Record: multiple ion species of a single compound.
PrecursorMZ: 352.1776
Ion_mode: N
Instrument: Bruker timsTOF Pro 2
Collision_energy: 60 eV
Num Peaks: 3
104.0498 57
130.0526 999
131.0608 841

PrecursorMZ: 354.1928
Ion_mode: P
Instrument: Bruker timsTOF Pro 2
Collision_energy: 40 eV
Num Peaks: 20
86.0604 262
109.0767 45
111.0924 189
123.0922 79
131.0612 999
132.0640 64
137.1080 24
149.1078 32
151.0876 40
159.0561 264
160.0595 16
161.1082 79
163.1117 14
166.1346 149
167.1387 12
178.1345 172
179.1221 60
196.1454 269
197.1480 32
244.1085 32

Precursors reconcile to 353.1849 from 352.1776 as [M-H]-, 353.1855 from 354.1928 as [M+H]+.
Formula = C19H23N5O2
Fragments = from the [M-H]- precursor, 131.0608 C8H7N2-; 130.0526 C8H6N2-; 104.0498 C7H6N-
Smiles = Cc1nn(C)c(C)c1C1OCCC1NC(=O)Cc1ccc2[nH]ncc2c1
